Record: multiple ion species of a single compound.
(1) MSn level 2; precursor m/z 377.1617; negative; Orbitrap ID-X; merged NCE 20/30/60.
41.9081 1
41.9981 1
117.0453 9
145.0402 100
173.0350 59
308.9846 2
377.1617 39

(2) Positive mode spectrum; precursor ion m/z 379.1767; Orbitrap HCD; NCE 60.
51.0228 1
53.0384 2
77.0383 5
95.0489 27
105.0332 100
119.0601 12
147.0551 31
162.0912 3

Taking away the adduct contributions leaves 378.1690 from 377.1617 as [M-H]-, 378.1694 from 379.1767 as [M+H]+.
Formula	C21H22N4O3
Fragments	from the [M+H]+ precursor, 147.0551 C8H7N2O+, 119.0601 C7H7N2+, 105.0332 C7H5O+, 95.0489 C6H7O+, 77.0383 C6H5+
Smiles	O=C(Cn1c(=O)[nH]c2ccccc21)N1CCCN(C(=O)c2ccccc2)CC1
